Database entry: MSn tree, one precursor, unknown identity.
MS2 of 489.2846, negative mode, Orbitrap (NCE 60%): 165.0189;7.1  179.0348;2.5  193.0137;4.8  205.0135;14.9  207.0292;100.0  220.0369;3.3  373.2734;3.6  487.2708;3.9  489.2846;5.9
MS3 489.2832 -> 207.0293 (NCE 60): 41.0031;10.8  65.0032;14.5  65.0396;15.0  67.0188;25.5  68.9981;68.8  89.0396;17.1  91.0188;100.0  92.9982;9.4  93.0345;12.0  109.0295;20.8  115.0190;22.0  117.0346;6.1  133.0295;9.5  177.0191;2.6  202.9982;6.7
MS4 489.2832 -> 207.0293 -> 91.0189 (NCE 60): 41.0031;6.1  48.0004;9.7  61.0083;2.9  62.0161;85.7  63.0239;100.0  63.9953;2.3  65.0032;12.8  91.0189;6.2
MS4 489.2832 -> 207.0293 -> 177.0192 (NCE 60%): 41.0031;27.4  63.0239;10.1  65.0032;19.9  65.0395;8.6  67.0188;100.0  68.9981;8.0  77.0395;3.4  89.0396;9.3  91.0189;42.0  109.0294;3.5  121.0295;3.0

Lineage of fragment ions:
C28H41O7- -(C18H34O2)-> C10H7O5- -(CH2O)-> C9H5O4-
Q: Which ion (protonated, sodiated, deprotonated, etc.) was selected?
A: [M-H]-
Q: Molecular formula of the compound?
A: C28H42O7
Q: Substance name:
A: Macrocarpal J
Q: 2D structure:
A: CC(C)CC(c1c(O)c(C=O)c(O)c(C=O)c1O)C1CCC(C)(O)C2CC(C(C)(C)O)CCC12C
Q: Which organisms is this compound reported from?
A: Eucalyptus globulus
